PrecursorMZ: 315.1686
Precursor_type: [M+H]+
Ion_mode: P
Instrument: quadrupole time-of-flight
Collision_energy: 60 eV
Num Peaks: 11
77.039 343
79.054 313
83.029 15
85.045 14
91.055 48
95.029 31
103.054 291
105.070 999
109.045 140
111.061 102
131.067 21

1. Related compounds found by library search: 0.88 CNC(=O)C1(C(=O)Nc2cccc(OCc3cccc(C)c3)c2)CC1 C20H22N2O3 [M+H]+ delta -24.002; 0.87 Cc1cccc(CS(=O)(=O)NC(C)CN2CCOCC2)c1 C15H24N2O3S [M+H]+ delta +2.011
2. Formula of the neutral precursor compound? C16H21F3N2O
3. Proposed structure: O=C(NCCc1ccccc1)NC1CCCC(C(F)(F)F)C1
